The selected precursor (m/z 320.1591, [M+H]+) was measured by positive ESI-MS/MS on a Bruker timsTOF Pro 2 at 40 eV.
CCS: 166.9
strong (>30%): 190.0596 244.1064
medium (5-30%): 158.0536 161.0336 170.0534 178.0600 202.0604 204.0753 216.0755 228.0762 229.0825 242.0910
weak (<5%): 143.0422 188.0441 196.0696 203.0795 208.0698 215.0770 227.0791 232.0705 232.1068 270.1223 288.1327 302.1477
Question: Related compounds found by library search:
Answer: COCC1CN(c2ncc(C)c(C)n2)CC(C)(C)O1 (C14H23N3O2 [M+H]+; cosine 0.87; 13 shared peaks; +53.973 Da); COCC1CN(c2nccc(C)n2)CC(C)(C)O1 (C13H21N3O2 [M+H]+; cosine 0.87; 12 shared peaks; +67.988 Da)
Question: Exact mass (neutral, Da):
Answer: 319.1508
Question: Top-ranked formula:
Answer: C14H20F3N3O2
Question: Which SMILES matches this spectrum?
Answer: COCC1CN(c2nc(C)cc(C(F)(F)F)n2)CC(C)(C)O1
